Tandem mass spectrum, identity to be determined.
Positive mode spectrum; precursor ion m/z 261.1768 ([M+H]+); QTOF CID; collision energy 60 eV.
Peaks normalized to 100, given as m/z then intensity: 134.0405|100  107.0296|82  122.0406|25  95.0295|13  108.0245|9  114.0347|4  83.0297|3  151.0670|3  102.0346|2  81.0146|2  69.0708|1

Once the [M+H]+ adduct is accounted for, M = 261.1768 - 1.0073 = 260.1695 Da.
For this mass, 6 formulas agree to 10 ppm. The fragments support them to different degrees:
C13H22F2N2O -1.9 ppm, 2%
C16H21FN2 +2.5 ppm, 100%
C6H19F3N8 +4.0 ppm, 0%
In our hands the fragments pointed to C16H21FN2: +2.5 ppm, RDBE 7.
My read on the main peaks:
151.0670 C8H8FN2+, loss of C8H14
134.0405 C8H5FN+, loss of C8H17N
122.0406 C7H5FN+, loss of C9H17N
114.0347 C8H4N+, loss of C8H18FN
107.0296 C7H4F+, loss of C9H18N2
95.0295 C6H4F+, loss of C10H18N2
Interpreted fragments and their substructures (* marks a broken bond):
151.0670 *NCc1cc(C#N)ccc1F
134.0405 *Cc1cc(C#N)ccc1F
122.0406 *c1cc(C#N)ccc1F
114.0347 *Cc1cc(C#N)ccc1*
Verdict: N#Cc1ccc(F)c(CNC2CCCCCCC2)c1 (formula C16H21FN2).
